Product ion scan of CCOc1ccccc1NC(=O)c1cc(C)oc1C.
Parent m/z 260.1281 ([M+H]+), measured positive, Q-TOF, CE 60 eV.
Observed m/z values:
123.0446 | 100; 81.0337 | 62; 95.0487 | 11; 65.0389 | 5; 80.0492 | 3; 67.0553 | 3; 77.0398 | 2
